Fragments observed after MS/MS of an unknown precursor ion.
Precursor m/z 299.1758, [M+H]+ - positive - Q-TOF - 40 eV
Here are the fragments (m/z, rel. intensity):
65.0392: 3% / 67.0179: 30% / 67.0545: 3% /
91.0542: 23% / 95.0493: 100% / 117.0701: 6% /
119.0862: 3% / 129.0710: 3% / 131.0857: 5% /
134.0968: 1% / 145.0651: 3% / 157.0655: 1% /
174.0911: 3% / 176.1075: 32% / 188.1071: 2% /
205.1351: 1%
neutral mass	298.1681
precursor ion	C18H23N2O2+
fragments	176.1075 C11H14NO+, 174.0911 C11H12NO+, 131.0857 C10H11+, 117.0701 C9H9+, 95.0493 C6H7O+, 91.0542 C7H7+, 67.0545 C5H7+, 67.0179 C4H3O+
diagnostic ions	91.0542 = benzyl/tropylium
formula	C18H22N2O2
rdbe	9
groups	amide; lactam; benzene ring
smiles	CN1C(=O)CC(CNC(=O)C=C2CCC2)C1c1ccccc1
